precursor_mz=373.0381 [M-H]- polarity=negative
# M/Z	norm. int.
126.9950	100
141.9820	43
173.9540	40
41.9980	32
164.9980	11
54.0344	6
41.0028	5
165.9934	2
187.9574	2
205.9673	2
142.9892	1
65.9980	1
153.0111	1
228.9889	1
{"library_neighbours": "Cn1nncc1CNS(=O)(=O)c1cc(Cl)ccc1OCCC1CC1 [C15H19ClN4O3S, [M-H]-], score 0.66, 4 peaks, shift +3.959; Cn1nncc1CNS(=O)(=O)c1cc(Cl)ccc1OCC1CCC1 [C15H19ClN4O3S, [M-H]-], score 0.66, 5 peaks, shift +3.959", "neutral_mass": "374.0452", "candidate_formulas": "C13H15ClN4O5S (+0.6 ppm), C9H18Cl2F2N2O7 (-1.4 ppm), C9H13F6N2O5P (-3.3 ppm), C14H7F5N4O3 (+4.1 ppm); 91 CHNOPSFCl formulas within 5 ppm", "formula": "C13H15ClN4O5S", "rdbe": "8", "smiles": "COCCOc1ccc(Cl)cc1S(=O)(=O)NC(=O)c1cnnn1C", "instrument": "Orbitrap ID-X", "collision_energy": "NCE 60%"}
